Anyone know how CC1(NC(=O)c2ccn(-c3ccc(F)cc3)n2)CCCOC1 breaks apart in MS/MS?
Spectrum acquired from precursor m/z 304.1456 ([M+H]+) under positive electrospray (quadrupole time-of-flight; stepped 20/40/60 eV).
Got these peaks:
  99.0812 12
  107.0298 3
  134.0409 16
  141.0457 3
  160.0441 6
  161.0520 4
  188.0629 4
  189.0467 100
  206.0734 35
  207.0575 2
  304.1459 35
